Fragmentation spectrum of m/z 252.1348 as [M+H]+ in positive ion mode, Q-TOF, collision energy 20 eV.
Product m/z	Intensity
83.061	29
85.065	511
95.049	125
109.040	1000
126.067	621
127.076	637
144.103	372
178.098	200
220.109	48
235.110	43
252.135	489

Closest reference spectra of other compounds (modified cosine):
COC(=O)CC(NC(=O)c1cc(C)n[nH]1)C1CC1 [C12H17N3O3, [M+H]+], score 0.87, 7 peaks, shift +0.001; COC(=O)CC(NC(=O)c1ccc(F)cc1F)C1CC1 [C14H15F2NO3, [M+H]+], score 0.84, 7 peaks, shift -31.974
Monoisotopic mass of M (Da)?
251.1270
Formula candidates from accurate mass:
C12H17N3O3 (+2.1 ppm), C10H19F2N3S (+3.0 ppm), C10H22NO4P (-4.5 ppm); 9 CHNOPSFCl formulas within 10 ppm
What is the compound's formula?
C12H17N3O3
PRECURSOR_FORMULA:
C12H18N3O3+
Top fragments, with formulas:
220.109 C11H14N3O2+; 178.098 C9H12N3O+; 144.103 C7H14NO2+; 127.076 C7H11O2+; 126.067 C5H8N3O+; 109.040 C5H5N2O+; 95.049 C6H7O+; 85.065 C5H9O+
Which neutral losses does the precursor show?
CH4O (methanol) to 220.109
Groups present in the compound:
ester, amide, methoxy, pyrazole
Elucidated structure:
COC(=O)CC(NC(=O)c1cn[nH]c1C)C1CC1
